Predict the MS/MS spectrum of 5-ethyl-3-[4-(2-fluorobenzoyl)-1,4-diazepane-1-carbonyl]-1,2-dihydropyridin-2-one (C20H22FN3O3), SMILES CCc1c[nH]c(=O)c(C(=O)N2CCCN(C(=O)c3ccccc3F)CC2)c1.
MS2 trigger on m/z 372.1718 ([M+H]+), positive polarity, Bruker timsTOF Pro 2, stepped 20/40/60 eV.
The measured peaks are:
95.031 100
109.065 48
122.059 42 C7H8NO+
123.026 70 C7H4FO+
150.056 92
174.094 32
223.125 55 C12H16FN2O+
CCS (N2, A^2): 264.9
